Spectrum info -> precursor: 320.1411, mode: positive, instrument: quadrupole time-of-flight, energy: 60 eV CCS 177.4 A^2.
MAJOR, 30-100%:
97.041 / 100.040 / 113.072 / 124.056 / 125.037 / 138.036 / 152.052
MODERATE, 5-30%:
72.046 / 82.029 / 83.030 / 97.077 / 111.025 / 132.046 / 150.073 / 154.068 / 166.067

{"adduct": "[M+H]+", "formula": "C16H18FN3O3", "precursor_ion": "C16H19FN3O3+", "fragments": "152.052 C8H7FNO+, 138.036 C7H5FNO+, 113.072 C5H9N2O+", "smiles": "C(CC(=O)N1CCOc2ccc(F)cc21)c1nnc(C(C)C)o1"}
